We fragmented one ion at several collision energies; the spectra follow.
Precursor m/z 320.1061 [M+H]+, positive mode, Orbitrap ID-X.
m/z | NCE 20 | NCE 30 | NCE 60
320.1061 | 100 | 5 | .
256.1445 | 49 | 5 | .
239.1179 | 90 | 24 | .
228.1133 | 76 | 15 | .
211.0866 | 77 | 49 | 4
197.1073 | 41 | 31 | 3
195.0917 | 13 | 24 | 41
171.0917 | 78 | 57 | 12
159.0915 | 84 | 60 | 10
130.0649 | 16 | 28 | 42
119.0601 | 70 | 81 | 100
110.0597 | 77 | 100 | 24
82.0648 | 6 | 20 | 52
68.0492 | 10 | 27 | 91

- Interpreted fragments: 256.1445 C15H18N3O+; 239.1179 C15H15N2O+; 228.1133 C13H14N3O+; 211.0866 C13H11N2O+; 171.0917 C11H11N2+; 159.0915 C10H11N2+; 130.0649 C9H8N+; 110.0597 C6H8NO+
- Elemental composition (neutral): C15H17N3O3S
- Any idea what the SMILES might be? Cc1noc(C)c1CN1c2ccccc2N(C2CC2)S1(=O)=O
